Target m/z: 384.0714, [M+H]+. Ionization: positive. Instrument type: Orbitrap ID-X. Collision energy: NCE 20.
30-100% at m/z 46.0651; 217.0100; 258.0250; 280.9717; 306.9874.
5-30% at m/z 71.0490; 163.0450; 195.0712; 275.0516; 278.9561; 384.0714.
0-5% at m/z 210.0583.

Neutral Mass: 383.0643
Formula: C12H21N3O5S3
Class: Organoheterocyclic compounds > Thienothiazines
Smiles: c12cc(S(N)(=O)=O)sc1S(=O)(=O)N(CCCOC)CC2NCC
Name: Brinzolamide
